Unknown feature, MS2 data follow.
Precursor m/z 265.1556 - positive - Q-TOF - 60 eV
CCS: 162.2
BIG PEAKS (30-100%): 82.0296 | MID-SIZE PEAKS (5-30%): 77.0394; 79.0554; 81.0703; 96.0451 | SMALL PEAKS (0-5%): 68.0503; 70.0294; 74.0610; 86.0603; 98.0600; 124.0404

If [M+H]+ is correct, the neutral compound is 265.1556 - 1.0073 = 264.1483 Da.
Tolerance 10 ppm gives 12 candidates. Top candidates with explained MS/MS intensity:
C11H21FN2O4 -0.8 ppm, 100%
C14H20N2O3 +3.5 ppm, 100%
C7H17FN8O2 +9.4 ppm, 99%
Tie-break: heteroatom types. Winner C14H20N2O3 (+3.5 ppm, RDBE 6); runner-up C11H21FN2O4 needs more element kinds.
Fragment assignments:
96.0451 C5H6NO+, loss of C9H15NO2
82.0296 C4H4NO+, loss of C10H17NO2
81.0703 C6H9+, loss of C8H12N2O3
79.0554 C6H7+, loss of C8H14N2O3
77.0394 C6H5+, loss of C8H16N2O3
Fragment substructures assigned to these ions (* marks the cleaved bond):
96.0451 *Cc1cc(C)no1
82.0296 *c1cc(C)no1
81.0703 *CC(*)C1CCC1
79.0554 *CC(*)C1CCC1
Answer: C14H20N2O3, o1nc(C)cc1CC(=O)N1CCOCC1C1CCC1
